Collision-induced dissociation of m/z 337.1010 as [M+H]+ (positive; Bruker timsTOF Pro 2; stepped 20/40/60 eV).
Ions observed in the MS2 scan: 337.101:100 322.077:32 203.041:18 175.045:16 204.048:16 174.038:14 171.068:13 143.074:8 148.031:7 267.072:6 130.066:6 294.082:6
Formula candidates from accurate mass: C15H19ClF2O4 (-0.8 ppm), C19H16N2O2S (+1.4 ppm), C10H13N10O2P (-6.9 ppm), C11H15ClF2N6O2 (+7.2 ppm); 94 CHNOPSFCl formulas within 10 ppm. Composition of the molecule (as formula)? C19H16N2O2S. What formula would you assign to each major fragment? 322.077 C18H14N2O2S+; 175.045 C10H9NS+; 174.038 C10H8NS+. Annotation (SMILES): COc1ccccc1-c1nc(-c2ccc3c(c2)CCC(=O)N3)cs1.
